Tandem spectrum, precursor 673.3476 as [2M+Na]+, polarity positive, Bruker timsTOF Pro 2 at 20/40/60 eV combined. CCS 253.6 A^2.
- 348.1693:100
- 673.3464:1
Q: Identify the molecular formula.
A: C19H23N3O2
Q: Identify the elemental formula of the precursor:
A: C38H46N6NaO4+
